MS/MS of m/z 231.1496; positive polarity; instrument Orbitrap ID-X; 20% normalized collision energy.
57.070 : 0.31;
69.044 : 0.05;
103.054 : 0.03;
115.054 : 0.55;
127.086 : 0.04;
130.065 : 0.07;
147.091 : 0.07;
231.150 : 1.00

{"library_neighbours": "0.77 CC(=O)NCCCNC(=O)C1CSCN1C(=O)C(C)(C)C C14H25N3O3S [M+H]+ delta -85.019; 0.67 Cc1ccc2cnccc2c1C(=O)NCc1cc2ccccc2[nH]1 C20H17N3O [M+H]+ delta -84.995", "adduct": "[M+H]+", "candidate_formulas": "C14H18N2O (+1.8 ppm), C11H19FN2O2 (-3.2 ppm)", "formula": "C14H18N2O", "fragments": "147.091 C9H11N2+; 130.065 C9H8N+; 115.054 C9H7+; 69.044 C3H5N2+; 57.070 C4H9+", "smiles": "CC(C)(C)C(=O)N1N=CCC1c1ccccc1"}
